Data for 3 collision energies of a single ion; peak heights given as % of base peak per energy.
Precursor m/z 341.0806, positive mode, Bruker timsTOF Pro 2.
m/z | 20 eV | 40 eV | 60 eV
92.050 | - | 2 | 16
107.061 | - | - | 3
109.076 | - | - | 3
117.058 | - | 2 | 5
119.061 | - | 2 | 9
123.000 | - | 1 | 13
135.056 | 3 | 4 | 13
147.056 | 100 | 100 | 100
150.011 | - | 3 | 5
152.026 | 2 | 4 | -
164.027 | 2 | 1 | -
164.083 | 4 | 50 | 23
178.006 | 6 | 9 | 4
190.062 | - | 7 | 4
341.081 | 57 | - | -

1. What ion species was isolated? [M+H]+
2. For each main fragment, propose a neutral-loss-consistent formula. 164.083 C8H10N3O+, 147.056 C8H7N2O+, 135.056 C7H7N2O+
3. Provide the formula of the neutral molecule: C17H13ClN4O2
4. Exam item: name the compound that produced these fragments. 6-chloro-N-[(2-oxo-2,3-dihydro-1H-1,3-benzodiazol-5-yl)methyl]-1H-indole-2-carboxamide
5. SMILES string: c1cc(Cl)cc2[nH]c(C(=O)NCc3ccc4[nH]c(=O)[nH]c4c3)cc12
